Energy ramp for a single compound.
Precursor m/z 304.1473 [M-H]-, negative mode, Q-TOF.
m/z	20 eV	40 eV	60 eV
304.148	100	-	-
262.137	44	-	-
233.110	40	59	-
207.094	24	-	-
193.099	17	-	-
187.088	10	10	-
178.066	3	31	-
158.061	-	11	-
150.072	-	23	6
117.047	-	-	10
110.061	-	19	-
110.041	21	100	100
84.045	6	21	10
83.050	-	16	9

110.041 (C6H5FN-) becomes the base peak at high energy, while 304.148 (C16H19FN3O2-) holds that role at low energy.
FRAGMENTS: 262.137 C14H17FN3O-; 233.110 C13H14FN2O-; 207.094 C11H12FN2O-; 193.099 C10H13N2O2-; 187.088 C11H11N2O-; 158.061 C10H8NO-; 150.072 C9H9FN-; 110.061 C6H8NO-
FORMULA: C16H20FN3O2
SMILES: CC(=O)N1CC(NC(=O)C2CCN(c3ccccc3F)C2)C1
